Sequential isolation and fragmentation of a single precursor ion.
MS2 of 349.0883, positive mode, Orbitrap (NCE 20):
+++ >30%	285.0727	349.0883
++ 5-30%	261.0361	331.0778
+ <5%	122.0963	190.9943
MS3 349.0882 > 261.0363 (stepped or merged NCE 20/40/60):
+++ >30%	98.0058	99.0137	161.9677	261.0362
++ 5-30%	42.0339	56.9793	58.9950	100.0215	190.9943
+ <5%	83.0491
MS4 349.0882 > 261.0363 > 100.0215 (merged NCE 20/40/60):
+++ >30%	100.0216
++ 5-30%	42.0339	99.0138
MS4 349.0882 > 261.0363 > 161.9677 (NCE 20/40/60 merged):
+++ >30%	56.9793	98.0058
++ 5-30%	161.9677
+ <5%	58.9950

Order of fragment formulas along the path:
C13H21N2O5S2+ -(C4H8O2)-> C9H13N2O3S2+ -(C5H7NO3S)-> C4H6NS+
C13H21N2O5S2+ -(C4H8O2)-> C9H13N2O3S2+ -(C5H9NO)-> C4H4NO2S2+
Adduct: [M+H]+
Formula: C13H20N2O5S2
Smiles: Cc1ncc(S(=O)(=O)N2CCC(O)(C(C)(C)C(=O)O)CC2)s1
Name: 2-{4-hydroxy-1-[(2-methyl-1,3-thiazol-5-yl)sulfonyl]piperidin-4-yl}-2-methylpropanoic acid
